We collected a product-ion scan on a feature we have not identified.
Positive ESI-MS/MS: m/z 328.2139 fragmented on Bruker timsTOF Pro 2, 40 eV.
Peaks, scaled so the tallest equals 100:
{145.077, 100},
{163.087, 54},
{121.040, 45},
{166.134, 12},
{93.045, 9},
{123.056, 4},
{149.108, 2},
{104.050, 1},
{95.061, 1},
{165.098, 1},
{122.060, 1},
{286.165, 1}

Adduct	[M+H]+
Neutral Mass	327.2059
Precursor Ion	C18H26N5O+
Fragments	166.134 C9H16N3+; 163.087 C9H11N2O+; 145.077 C9H9N2+; 123.056 C6H7N2O+; 121.040 C6H5N2O+; 93.045 C5H5N2+
Formula	C18H25N5O
Rdbe	9
Smiles	CC(C)Nc1ncccc1C(=O)N1CCC(Cc2cnn(C)c2)C1
